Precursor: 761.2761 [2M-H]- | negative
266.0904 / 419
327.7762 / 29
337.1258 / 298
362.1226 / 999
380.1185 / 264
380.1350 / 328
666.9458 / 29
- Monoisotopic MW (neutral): 381.1413
- Molecular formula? C17H18F3N5O2
- Which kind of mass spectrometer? Bruker timsTOF Pro 2
- CE: 60 eV
- Collision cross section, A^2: 259.6
